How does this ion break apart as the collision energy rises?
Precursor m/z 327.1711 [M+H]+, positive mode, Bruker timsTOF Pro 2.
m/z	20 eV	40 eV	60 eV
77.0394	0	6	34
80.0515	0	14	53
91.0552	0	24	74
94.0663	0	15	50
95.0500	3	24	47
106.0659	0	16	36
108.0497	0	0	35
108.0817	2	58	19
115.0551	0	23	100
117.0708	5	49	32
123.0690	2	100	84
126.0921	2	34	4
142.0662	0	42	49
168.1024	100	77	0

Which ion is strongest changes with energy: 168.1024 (C9H14NO2+) at the low end, 115.0551 (C9H7+) at the high end.
Q: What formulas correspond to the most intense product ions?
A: 168.1024 C9H14NO2+; 142.0662 C10H8N+; 126.0921 C7H12NO+; 123.0690 C7H9NO+; 117.0708 C9H9+; 115.0551 C9H7+; 108.0817 C7H10N+; 106.0659 C7H8N+
Q: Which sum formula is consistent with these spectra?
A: C19H22N2O3
Q: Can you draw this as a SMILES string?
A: Cc1ccc(C2CN(C(=O)NCC3Cc4ccccc43)CCO2)o1
